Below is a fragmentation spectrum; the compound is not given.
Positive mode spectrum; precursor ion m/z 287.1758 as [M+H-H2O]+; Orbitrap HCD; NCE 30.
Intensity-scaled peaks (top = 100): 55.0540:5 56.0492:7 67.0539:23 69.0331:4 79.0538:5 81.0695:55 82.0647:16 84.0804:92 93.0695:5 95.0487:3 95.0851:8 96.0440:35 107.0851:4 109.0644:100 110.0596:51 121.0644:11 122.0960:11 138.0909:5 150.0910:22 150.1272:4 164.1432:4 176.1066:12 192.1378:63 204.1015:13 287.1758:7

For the [M+H-H2O]+ case the neutral comes to 287.1758 + 17.0033 = 304.1791 Da.
8 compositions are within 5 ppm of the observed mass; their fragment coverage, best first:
C17H24N2O3 +1.3 ppm, 100%
C11H25N6O2P +4.7 ppm, 98%
C14H25FN2O4 -2.5 ppm, 96%
Selected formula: C17H24N2O3 (error +1.3 ppm, RDBE 7).
Identify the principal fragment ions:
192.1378 C12H18NO+, loss of C5H5NO
110.0596 C6H8NO+, loss of C11H15NO
109.0644 C7H9O+, loss of C10H14N2O
96.0440 C5H6NO+, loss of C12H17NO
84.0804 C5H10N+, loss of C12H13NO2; tetrahydropyridinium (piperidine type)
81.0695 C6H9+, loss of C11H14N2O2
67.0539 C5H7+, loss of C12H16N2O2
Which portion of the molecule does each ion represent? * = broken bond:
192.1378 *C1CCN(C(=O)CC(*)(C)C2CC2)CC1
110.0596 *C(=O)N1CCC(*)CC1
109.0644 *C(=O)CC(*)(C)C1CC1
96.0440 *Oc1ccccn1
Answer: C17H24N2O3, CC(O)(CC(=O)N1CCC(Oc2ccccn2)CC1)C1CC1
